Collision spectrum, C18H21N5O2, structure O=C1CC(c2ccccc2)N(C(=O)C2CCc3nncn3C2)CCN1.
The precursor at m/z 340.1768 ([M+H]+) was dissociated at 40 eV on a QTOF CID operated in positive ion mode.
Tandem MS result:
87.0568 8 C3H7N2O+
99.0545 6 C4H7N2O+
103.0547 27 C8H7+
122.0724 25 C6H8N3+
131.0497 100 C9H7O+
150.0672 15 C7H8N3O+
174.0917 9 C11H12NO+
193.1086 11 C9H13N4O+
210.1360 15 C9H16N5O+
236.1148 31 C10H14N5O2+
340.1743 12
CCS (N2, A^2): 178.1
